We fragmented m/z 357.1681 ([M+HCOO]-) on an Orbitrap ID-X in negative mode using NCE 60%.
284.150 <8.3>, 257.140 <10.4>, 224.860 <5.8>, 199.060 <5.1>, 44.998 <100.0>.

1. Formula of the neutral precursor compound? C16H20N6O
2. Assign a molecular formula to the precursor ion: C17H21N6O3-
3. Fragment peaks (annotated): 284.150 C15H18N5O-
4. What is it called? N-{1-[5-(PIPERIDIN-1-YL)PYRIMIDIN-4-YL]-1H-PYRAZOL-4-YL}CYCLOPROPANECARBOXAMIDE
5. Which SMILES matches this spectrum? O=C(Nc1cnn(-c2ncncc2N2CCCCC2)c1)C1CC1
